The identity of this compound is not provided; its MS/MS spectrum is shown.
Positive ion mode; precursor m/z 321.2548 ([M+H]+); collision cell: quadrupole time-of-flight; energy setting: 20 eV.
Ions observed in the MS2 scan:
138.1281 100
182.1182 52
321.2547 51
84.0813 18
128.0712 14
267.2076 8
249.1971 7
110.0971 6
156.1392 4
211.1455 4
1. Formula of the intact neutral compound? C19H32N2O2
2. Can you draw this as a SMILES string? O=C(NC1CC1C1CCCCC1)N1CCCC(OC2CCC2)C1
